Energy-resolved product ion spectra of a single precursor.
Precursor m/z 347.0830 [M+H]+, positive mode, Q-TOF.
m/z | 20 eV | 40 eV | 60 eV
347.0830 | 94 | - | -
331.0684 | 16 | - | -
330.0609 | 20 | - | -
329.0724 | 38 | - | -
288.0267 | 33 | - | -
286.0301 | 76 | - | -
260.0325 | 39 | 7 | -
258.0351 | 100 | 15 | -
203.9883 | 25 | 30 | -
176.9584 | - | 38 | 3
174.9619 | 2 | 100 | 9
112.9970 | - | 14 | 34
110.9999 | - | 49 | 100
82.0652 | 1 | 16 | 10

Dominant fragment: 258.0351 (C11H13ClNO2S+) at low energy, 110.9999 (C6H4Cl+) at high energy.
Question: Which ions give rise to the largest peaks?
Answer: 329.0724 C14H18ClN2O3S+; 286.0301 C12H13ClNO3S+; 258.0351 C11H13ClNO2S+; 203.9883 C7H7ClNO2S+; 174.9619 C6H4ClO2S+; 110.9999 C6H4Cl+; 82.0652 C5H8N+
Question: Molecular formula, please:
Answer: C14H19ClN2O4S
Question: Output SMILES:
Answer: O=C(NCCO)C1CCN(S(=O)(=O)c2ccc(Cl)cc2)CC1
Question: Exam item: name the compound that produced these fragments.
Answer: 1-(4-chlorobenzenesulfonyl)-N-(2-hydroxyethyl)piperidine-4-carboxamide
